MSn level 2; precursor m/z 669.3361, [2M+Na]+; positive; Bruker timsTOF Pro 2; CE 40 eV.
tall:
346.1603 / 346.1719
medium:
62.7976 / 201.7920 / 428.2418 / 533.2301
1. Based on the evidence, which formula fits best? C18H21N5O
